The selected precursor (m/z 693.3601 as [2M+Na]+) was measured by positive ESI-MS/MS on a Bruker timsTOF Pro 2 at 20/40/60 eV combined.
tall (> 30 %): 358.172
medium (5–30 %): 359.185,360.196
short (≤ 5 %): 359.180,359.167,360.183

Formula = C17H25N3O4
